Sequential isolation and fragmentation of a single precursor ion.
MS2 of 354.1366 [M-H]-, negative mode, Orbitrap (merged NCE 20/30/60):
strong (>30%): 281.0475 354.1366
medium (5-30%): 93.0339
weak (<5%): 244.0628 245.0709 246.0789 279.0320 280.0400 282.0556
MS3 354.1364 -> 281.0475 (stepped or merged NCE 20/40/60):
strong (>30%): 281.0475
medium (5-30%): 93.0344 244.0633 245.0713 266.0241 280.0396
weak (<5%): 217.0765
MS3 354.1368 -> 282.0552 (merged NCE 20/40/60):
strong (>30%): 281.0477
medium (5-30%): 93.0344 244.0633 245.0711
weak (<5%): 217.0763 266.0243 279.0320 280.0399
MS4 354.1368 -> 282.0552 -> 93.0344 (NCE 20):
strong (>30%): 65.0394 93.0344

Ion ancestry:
C20H21ClN3O- -(C4H11N)-> C16H10ClN2O-
C20H21ClN3O- -(C4H10N)-> C16H11ClN2O- -(C10H6ClN2)-> C6H5O-
Q: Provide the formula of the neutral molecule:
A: C20H22ClN3O
Q: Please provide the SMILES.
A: CCN(CC)Cc1cc(Nc2ccnc3cc(Cl)ccc23)ccc1O
Q: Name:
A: amodiaquine
